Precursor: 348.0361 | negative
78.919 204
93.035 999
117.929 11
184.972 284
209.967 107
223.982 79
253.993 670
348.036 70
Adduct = [M-H]-
Formula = C15H16BrN3O2
Fragments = 253.993 C9H9BrN3O-; 184.972 C6H6BrN2-; 93.035 C6H5O-
Smiles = c1(OCCNC(=O)c2[nH]nc(C3CC3)c2Br)ccccc1
Instrument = Bruker timsTOF Pro 2
Collision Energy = 20/40/60 eV combined
Ccs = 180.1
